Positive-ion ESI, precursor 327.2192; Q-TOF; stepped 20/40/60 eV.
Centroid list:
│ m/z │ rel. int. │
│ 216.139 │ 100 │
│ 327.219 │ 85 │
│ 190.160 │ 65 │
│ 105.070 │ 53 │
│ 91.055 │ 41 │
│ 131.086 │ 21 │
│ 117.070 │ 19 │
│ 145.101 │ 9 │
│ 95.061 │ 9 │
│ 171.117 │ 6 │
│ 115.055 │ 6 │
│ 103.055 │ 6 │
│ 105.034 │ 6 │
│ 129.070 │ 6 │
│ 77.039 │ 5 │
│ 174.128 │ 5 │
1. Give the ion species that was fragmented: [M+H]+
2. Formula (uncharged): C19H26N4O
3. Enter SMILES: CC1(c2ccccc2)CCCN(C(=O)NCCc2cn[nH]c2)CC1
